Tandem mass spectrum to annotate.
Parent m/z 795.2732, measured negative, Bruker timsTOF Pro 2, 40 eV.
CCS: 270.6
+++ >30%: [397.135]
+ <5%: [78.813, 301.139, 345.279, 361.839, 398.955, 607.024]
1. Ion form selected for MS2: [2M-H]-
2. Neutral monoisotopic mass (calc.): 398.1413
3. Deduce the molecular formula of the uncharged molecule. C20H22N4O3S
4. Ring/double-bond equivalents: 12
5. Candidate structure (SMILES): CC(C)CC(=O)Nc1ccc(Nc2ncnc3ccc(S(C)(=O)=O)cc23)cc1
